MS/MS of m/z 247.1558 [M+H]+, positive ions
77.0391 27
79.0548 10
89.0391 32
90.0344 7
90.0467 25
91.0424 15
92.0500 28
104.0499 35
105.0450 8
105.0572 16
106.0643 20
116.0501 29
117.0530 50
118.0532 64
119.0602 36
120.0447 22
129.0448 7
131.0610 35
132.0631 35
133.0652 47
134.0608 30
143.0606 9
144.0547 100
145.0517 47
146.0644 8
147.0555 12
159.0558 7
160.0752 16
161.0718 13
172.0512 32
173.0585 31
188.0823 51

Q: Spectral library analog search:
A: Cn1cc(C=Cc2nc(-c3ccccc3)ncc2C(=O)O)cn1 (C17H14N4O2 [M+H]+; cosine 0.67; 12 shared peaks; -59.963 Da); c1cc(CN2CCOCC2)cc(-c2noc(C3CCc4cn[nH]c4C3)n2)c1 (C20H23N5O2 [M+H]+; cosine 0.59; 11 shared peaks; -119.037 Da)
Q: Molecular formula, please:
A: C13H18N4O
Q: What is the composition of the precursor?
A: C13H19N4O+
Q: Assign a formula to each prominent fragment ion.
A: 188.0823 C10H10N3O+; 173.0585 C9H7N3O+; 172.0512 C9H6N3O+; 144.0547 C8H6N3+; 134.0608 C8H8NO+; 116.0501 C8H6N+; 104.0499 C7H6N+; 92.0500 C6H6N+
Q: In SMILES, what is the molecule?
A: CC(C)Oc1cncc(-c2cnn(C)c2CN)c1
Q: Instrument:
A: Bruker timsTOF Pro 2
Q: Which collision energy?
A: 60 eV
Q: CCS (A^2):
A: 162.1
